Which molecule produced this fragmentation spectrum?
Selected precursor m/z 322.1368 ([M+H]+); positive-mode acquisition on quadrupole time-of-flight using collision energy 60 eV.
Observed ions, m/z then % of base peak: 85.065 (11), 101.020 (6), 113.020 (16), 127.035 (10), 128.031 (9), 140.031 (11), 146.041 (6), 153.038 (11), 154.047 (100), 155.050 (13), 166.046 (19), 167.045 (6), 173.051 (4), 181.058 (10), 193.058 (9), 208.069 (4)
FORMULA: C16H17F2N3O2
GROUPS: amide; benzene ring; pyrazole; aryl fluoride
SMILES: N(C(=O)C1(C)CCOC1)c1cnn(-c2ccc(F)cc2F)c1C
